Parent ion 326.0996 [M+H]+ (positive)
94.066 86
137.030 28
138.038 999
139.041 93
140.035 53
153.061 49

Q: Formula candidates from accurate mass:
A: C13H19Cl2F2N3 (-0.3 ppm), C11H20NO8P (-1.0 ppm), C14H19N3O2S2 (+1.4 ppm), C13H21ClFNO3S (+2.6 ppm), C12H21FNO4PS (+3.2 ppm); 62 CHNOPSFCl formulas within 10 ppm
Q: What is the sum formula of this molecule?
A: C14H19N3O2S2
Q: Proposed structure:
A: n1(C(C)C)cnc(S(=O)(=O)N(C)c2ccc(SC)cc2)c1
Q: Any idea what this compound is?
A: N-methyl-N-[4-(methylsulfanyl)phenyl]-1-(propan-2-yl)-1H-imidazole-4-sulfonamide
Q: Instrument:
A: Bruker timsTOF Pro 2
Q: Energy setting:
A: 60 eV
Q: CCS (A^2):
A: 176.6
